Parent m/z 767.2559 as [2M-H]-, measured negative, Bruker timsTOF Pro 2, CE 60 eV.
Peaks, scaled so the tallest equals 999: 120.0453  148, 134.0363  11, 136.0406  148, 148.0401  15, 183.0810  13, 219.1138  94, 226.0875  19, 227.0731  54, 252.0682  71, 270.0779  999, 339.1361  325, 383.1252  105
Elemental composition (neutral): C20H20N2O6. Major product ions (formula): 339.1361 C19H19N2O4-, 136.0406 C7H6NO2-, 120.0453 C7H6NO-. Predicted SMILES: NC(=O)c1ccccc1OCc1cccc(C(=O)N2CCOCC2C(=O)O)c1.
